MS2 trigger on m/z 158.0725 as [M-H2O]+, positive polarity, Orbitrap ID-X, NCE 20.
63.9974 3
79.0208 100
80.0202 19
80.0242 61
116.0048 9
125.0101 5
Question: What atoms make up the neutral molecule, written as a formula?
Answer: C11H12O2
